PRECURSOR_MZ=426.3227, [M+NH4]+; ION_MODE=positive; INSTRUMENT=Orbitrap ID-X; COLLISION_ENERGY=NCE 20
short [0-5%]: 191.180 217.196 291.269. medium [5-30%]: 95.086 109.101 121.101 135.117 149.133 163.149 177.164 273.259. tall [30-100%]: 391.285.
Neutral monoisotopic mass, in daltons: 408.2876. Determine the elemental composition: C24H40O5. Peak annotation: 391.285 C24H39O4+; 273.259 C20H33+; 163.149 C12H19+. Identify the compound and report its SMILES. C1CC2C(C)(C)C(O)CCC2(C)C(CCC(C)CCOC(=O)CCC(=O)O)C1=C. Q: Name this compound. 4-((5-(6-Hydroxy-5,5,8a-trimethyl-2-methylenedecahydro-1-naphthalenyl)-3-methylpentyl)oxy)-4-oxobutanoic acid.
